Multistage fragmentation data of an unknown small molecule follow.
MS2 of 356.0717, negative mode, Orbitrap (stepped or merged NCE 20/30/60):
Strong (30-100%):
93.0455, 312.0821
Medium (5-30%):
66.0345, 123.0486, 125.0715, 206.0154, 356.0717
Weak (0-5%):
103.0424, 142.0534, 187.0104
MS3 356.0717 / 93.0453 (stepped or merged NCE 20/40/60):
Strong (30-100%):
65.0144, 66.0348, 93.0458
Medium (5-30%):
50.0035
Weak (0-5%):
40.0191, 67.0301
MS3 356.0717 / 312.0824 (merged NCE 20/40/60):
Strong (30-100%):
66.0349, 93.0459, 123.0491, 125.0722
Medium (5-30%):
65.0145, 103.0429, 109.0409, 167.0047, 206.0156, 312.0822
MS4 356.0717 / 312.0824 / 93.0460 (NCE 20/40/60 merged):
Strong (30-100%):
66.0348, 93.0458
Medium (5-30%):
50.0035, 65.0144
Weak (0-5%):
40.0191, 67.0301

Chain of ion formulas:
C14H15FN3O5S-, minus C9H10FNO5S gives C5H5N2-
C14H15FN3O5S-, minus CO2 gives C13H15FN3O3S-, minus C8H10FNO3S gives C5H5N2-
Question: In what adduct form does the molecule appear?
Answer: [M-H]-
Question: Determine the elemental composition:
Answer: C14H16FN3O5S
Question: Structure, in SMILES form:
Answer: c1(S(=O)(=O)Nc2c(F)ccc(C)c2C(=O)O)cnn(CCOC)c1
